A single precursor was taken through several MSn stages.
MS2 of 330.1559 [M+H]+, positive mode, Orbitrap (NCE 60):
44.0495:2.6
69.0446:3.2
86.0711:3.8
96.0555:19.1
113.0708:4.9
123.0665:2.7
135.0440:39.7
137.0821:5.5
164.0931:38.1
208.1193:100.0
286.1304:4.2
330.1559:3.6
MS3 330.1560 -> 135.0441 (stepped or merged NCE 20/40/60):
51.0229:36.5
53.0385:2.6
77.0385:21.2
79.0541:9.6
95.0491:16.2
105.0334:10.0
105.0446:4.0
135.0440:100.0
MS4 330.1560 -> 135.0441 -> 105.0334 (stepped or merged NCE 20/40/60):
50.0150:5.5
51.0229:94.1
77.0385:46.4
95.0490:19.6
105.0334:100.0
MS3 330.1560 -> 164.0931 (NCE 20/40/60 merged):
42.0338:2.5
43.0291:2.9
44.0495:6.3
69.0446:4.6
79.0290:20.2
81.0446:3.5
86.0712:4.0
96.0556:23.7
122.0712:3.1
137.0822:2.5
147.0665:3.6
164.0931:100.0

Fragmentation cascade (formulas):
C16H20N5O3+ -(C8H13N5O)-> C8H7O2+ -(CH2O)-> C7H5O+
C16H20N5O3+ -(C9H10O3)-> C7H10N5+
FORMULA: C16H19N5O3
SMILES: Nc1nc(N2CCOCC2)nc(N)c1Cc1ccc2c(c1)OCO2
